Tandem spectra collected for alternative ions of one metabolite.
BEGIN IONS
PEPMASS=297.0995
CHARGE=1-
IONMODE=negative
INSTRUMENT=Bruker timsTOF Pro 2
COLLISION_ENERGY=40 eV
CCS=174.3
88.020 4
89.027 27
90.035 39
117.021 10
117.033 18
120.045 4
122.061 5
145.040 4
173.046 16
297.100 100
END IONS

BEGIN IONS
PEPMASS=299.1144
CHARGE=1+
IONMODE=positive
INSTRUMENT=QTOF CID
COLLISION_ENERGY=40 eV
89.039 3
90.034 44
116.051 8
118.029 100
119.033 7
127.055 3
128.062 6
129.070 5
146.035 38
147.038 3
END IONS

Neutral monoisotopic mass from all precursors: 298.1068 from 297.0995 as [M-H]-; 298.1071 from 299.1144 as [M+H]+.
formula: C15H14N4O3
fragments: from the [M+H]+ precursor, 146.035 C7H4N3O+, 118.029 C7H4NO+, 116.051 C8H6N+, 90.034 C6H4N+, 89.039 C7H5+
smiles: O=C(c1ccc2[nH]nnc2c1)N1CCOC(c2ccco2)C1
